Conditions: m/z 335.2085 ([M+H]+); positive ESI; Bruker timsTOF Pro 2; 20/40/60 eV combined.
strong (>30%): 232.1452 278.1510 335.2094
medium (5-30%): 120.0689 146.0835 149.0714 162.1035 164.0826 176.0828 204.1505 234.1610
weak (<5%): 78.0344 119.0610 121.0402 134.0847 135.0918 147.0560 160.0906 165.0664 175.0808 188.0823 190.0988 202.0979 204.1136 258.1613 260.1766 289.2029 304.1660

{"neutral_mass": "334.2005", "precursor_ion": "C17H27N4O3+", "formula": "C17H26N4O3", "groups": "carboxylic acid; amide; tertiary amine; aniline nitrogen; pyridine; piperazine", "smiles": "CC(C)CC(NC(=O)c1ccnc(N2CCN(C)CC2)c1)C(=O)O"}
